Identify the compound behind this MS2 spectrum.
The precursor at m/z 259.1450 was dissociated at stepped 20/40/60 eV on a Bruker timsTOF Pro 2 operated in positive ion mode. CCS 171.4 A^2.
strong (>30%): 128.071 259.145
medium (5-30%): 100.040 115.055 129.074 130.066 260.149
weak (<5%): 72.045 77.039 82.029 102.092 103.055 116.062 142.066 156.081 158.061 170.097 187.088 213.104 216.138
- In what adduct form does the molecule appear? [M+H-NH3]+
- What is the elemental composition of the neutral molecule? C15H21N3O2
- Structural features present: primary amine, urea, benzene ring
- What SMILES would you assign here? CCOC1CN(C(=O)NC2Cc3ccccc3C2N)C1
- Library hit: N-[(1R,2R)-1-amino-2,3-dihydro-1H-inden-2-yl]-3-ethoxyazetidine-1-carboxamide
